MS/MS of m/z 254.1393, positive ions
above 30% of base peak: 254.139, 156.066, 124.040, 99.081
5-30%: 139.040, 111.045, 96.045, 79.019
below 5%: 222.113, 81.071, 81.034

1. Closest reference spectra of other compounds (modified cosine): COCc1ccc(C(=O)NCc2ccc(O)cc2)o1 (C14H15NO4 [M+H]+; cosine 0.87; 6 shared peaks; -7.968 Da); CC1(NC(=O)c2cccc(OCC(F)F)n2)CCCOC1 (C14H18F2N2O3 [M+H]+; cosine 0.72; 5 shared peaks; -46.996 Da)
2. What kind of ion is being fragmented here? [M+H]+
3. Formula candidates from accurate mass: C10H20FNO5 (-2.1 ppm), C13H19NO4 (+2.4 ppm), C8H20ClN5O2 (+5.8 ppm); 9 CHNOPSFCl formulas within 10 ppm
4. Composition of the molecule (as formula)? C13H19NO4
5. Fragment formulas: 156.066 C7H10NO3+; 139.040 C7H7O3+; 124.040 C6H6NO2+; 111.045 C6H7O2+; 99.081 C6H11O+; 96.045 C5H6NO+; 81.034 C5H5O+; 79.019 C5H3O+
6. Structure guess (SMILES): O1CCCC(C)(NC(=O)c2ccc(COC)o2)C1
7. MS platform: Bruker timsTOF Pro 2
8. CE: 20/40/60 eV combined
9. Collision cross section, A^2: 157.6
